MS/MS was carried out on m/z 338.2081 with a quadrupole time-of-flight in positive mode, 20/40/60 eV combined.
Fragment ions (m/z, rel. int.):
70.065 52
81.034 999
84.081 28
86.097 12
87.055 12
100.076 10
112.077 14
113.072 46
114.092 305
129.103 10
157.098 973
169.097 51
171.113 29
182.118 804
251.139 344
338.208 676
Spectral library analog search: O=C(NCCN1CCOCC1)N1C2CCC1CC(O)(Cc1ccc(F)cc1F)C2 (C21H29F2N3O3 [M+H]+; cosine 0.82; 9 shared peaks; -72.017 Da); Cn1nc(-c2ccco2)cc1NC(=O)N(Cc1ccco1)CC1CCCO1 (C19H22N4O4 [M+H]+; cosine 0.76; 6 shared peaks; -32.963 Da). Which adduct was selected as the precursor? [M+H]+. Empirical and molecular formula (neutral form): C17H27N3O4. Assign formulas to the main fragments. 251.139 C13H19N2O3+; 182.118 C10H16NO2+; 169.097 C8H13N2O2+; 157.098 C7H13N2O2+; 114.092 C6H12NO+; 113.072 C5H9N2O+; 81.034 C5H5O+; 70.065 C4H8N+. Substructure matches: tertiary amine, urea, morpholine, furan. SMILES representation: O=C(NCCN1CCOCC1)N(Cc1ccco1)CC1CCCO1.
